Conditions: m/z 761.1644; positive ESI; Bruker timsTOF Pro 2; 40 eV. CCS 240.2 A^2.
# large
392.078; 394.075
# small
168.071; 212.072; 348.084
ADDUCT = [2M+Na]+
FORMULA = C19H16ClN3O3
